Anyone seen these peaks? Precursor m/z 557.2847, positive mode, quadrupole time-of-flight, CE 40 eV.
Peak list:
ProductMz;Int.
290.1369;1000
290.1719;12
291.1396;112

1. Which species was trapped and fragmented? [2M+Na]+
2. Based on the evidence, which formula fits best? C14H21NO4
3. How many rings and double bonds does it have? 5
